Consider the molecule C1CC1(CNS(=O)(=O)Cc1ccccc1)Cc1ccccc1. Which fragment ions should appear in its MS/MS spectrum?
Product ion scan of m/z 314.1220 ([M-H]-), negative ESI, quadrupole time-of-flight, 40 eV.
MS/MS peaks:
<mzs>63.962 78.974 91.982</mzs>
<intensities>100 7 9</intensities>
